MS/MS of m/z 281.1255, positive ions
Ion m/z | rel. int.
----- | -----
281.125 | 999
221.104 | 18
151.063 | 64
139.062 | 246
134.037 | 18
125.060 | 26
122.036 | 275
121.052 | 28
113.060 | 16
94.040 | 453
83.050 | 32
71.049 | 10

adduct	[M+H]+
formula	C12H16N4O4
smiles	Nc1nccnc1C(=O)NC1(CC(=O)O)CCOCC1
instrument	Bruker timsTOF Pro 2
collision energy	20/40/60 eV combined
